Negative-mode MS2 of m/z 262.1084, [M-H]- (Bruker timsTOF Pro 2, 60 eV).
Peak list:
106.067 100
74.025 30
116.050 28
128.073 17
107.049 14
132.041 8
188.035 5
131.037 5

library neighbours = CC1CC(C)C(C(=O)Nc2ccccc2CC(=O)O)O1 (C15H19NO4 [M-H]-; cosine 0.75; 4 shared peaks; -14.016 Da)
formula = C14H17NO4
smiles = Cc1ccc(C(=O)O)cc1NC(=O)COCC1CC1
